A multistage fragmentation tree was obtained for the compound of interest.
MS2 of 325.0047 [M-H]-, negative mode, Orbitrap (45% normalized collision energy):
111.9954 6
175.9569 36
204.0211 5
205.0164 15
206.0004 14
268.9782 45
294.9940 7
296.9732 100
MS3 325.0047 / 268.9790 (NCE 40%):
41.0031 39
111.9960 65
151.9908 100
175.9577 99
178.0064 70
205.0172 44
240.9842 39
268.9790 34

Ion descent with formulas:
C13H10ClN2O4S-, minus C3H4O gives C10H6ClN2O3S-
- Composition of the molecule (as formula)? C13H11ClN2O4S
- Suggested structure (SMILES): c12cc(NS(=O)(=O)c3ccc(Cl)nc3)ccc1OCCO2
- Compound: 6-chloro-N-(2,3-dihydro-1,4-benzodioxin-6-yl)-3-pyridinesulfonamide
